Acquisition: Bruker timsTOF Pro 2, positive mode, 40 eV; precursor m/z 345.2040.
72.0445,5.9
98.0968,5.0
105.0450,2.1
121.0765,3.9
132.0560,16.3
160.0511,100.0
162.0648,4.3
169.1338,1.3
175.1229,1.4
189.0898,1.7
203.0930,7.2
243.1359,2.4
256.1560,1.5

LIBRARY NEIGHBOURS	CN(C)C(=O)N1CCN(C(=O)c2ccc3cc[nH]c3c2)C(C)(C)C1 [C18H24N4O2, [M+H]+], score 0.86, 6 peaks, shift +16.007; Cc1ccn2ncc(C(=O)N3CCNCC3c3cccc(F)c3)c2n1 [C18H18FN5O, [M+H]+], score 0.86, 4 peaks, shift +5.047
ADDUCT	[M+H]+
CANDIDATE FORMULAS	C9H26ClFN10O (+1.1 ppm), C14H25FN6O3 (-1.4 ppm), C17H24N6O2 (+1.9 ppm), C21H28O4 (-5.9 ppm); 39 CHNOPSFCl formulas within 10 ppm
FORMULA	C17H24N6O2
GROUPS	amide; urea; pyridine; piperazine; pyrazole
SMILES	Cc1[nH]nc2ncc(C(=O)N3CCN(C(=O)N(C)C)CC3(C)C)cc12
NAME	N,N,3,3-tetramethyl-4-{3-methyl-2H-pyrazolo[3,4-b]pyridine-5-carbonyl}piperazine-1-carboxamide
